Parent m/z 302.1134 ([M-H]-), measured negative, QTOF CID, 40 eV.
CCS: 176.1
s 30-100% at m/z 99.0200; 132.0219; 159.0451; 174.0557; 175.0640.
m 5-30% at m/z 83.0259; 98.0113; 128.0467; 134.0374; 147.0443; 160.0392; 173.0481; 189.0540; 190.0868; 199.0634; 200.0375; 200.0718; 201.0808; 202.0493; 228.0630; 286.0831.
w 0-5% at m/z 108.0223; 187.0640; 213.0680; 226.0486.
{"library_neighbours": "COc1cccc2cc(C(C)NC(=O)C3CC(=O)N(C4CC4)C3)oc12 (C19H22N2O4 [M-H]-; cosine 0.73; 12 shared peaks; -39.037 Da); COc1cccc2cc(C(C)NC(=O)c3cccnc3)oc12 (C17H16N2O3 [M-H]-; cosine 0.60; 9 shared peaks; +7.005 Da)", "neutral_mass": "303.1219", "formula": "C15H17N3O4", "fragments": "175.0640 C10H9NO2-, 174.0557 C10H8NO2-, 159.0451 C10H7O2-, 128.0467 C4H6N3O2-, 99.0200 C3H3N2O2-", "name": "N-[1-(7-methoxy-1-benzofuran-2-yl)ethyl]-2-oxoimidazolidine-4-carboxamide", "smiles": "COc1cccc2cc(C(C)NC(=O)C3CNC(=O)N3)oc12"}
